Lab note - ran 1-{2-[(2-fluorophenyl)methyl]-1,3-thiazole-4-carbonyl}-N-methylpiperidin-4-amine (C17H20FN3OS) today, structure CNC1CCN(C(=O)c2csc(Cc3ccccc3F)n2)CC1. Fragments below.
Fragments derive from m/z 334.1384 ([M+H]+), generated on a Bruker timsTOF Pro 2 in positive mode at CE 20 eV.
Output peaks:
mz,intensity,formula
251.066,100,C12H12FN2OS+
334.139,48,C17H21FN3OS+
84.081,20,C5H10N+
303.097,9,C16H16FN2OS+
220.024,6,C11H7FNOS+
